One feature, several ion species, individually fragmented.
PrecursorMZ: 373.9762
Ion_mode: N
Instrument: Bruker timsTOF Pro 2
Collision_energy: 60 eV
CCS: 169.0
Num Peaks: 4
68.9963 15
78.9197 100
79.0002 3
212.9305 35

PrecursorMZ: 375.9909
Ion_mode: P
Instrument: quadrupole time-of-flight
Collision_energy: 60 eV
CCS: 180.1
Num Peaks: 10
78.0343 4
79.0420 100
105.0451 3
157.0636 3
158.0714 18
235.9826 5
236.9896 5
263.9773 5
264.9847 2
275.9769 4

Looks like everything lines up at 374.9835 from 373.9762 as [M-H]-; 374.9836 from 375.9909 as [M+H]+ neutral.
Based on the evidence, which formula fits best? C13H9BrF3N3O2. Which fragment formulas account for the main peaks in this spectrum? from the [M+H]+ precursor, 275.9769 C11H7BrN3O+; 79.0420 C5H5N+; 78.0343 C5H4N+. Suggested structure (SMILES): O=C(Nc1cc(Br)cnc1OCC(F)(F)F)c1ccncc1.
